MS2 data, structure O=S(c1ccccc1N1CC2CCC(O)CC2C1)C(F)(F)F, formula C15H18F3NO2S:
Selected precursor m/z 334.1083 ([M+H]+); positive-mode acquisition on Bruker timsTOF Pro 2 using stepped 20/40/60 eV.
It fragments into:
265.114; 100 (C14H19NO2S+) | 230.100; 79 | 334.109; 62 (C15H19F3NO2S+) | 248.111; 39 (C14H18NOS+) | 247.103; 26 (C14H17NOS+) | 136.022; 26 (C7H6NS+) | 176.053; 12 (C10H10NS+) | 150.037; 9 (C8H8NS+)
